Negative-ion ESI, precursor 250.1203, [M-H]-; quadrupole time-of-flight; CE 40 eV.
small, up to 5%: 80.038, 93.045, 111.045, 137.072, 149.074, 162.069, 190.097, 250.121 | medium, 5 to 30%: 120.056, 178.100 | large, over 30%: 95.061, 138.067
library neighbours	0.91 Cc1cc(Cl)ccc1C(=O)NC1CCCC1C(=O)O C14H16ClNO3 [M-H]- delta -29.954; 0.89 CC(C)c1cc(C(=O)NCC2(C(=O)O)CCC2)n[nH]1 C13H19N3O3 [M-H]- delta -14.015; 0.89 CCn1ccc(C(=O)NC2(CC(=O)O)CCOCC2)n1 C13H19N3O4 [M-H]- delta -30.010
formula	C12H17N3O3
fragments	178.100 C9H12N3O-, 138.067 C6H8N3O-, 95.061 C5H7N2-
smiles	CCc1cc(C(=O)NC2(CC(=O)O)CCC2)n[nH]1
